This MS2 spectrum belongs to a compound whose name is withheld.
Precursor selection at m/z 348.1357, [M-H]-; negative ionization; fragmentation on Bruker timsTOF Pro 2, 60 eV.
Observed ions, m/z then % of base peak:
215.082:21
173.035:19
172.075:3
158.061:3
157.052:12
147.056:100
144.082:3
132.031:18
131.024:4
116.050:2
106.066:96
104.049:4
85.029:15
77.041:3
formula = C20H19N3O3
smiles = Cc1nc2cc(NC(=O)c3ccccc3N(C)C(=O)C3CC3)ccc2o1
